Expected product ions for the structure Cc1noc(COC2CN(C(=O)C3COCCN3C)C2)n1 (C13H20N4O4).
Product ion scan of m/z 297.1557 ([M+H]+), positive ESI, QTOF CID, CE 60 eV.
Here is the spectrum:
[70.0650,34] C4H8N+,[72.0807,16] C4H10N+,[85.0518,2],[100.0760,100] C5H10NO+
CCS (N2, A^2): 168.2
